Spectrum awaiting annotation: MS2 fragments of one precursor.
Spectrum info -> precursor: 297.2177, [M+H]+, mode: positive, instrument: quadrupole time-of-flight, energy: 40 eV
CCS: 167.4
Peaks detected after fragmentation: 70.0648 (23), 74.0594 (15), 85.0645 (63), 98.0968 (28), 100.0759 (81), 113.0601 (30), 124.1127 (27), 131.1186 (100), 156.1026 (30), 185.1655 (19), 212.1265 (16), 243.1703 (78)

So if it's [M+H]+, the molecule itself is 297.2177 - 1.0073 = 296.2104 Da.
For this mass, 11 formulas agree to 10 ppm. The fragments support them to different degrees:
C9H28N8OS -0.9 ppm, 86%
C16H28N2O3 +1.5 ppm, 100%
C10H29N6O2P +4.9 ppm, 83%
Assigned: C16H28N2O3; ppm error +1.5; rings + double bonds 4.
So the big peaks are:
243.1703 C12H23N2O3+, loss of C4H6
156.1026 C8H14NO2+, loss of C8H15NO
131.1186 C6H15N2O+, loss of C10H14O2
124.1127 C8H14N+, loss of C8H15NO3
113.0601 C6H9O2+, loss of C10H20N2O
100.0759 C5H10NO+, loss of C11H19NO2; methylene-morpholinium
98.0968 C6H12N+, loss of C10H17NO3
85.0645 C5H9O+, loss of C11H20N2O2
70.0648 C4H8N+, loss of C12H21NO3
Cleaved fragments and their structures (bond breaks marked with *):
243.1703 *N(C)CC1CN(C(=O)C2CCCOC2)CCO1
131.1186 *N(C)CC1CN(*)CCO1
124.1127 *CC(*)CN(C)CC1CC1
113.0601 *C(=O)C1CCCOC1
Match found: C16H28N2O3 / CN(CC1CC1)CC1CN(C(=O)C2CCCOC2)CCO1
